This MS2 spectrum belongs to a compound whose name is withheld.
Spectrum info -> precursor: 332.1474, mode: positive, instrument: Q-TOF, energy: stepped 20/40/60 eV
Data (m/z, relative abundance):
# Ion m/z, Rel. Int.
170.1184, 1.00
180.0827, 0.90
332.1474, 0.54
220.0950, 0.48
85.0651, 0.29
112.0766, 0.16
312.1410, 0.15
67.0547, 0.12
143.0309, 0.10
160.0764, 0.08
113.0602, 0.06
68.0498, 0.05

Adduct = [M+H]+
Neutral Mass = 331.1395
Fragments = 312.1410 C16H20F2NO3+; 220.0950 C10H13F3NO+; 170.1184 C9H16NO2+; 112.0766 C6H10NO+; 85.0651 C5H9O+
Neutral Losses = FH (hydrogen fluoride) to 312.1410
Formula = C16H20F3NO3
Smiles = c1ccc(C(F)(F)F)c(OCC(C)NC(=O)C2CCOCC2)c1
